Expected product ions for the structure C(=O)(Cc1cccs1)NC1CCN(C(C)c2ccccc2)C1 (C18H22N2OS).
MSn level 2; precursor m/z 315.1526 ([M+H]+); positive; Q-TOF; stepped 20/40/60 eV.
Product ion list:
- Intermediate (5 to 30%): 70.065 [C4H8N+]; 77.039 [C6H5+]; 79.054 [C6H7+]; 87.092 [C4H11N2+]; 97.011 [C5H5S+]; 103.055 [C8H7+]
- Dominant (over 30%): 105.070 [C8H9+]; 211.091 [C10H15N2OS+]; 315.153 [C18H23N2OS+]
CCS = 177.3
